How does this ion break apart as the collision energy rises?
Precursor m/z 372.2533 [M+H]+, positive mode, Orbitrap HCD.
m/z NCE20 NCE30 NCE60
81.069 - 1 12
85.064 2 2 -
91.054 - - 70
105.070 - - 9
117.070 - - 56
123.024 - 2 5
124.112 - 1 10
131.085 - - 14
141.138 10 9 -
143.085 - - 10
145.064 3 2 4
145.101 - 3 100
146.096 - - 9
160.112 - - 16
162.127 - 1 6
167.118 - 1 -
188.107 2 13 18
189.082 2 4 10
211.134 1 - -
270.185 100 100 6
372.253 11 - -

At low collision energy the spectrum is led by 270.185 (C18H24NO+); at high energy, 145.101 (C11H13+) takes over.
1. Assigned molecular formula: C23H33NO3
2. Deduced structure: O=C(C1CCC(OCC2CCCO2)CC1)N1CCC(c2ccccc2)CC1
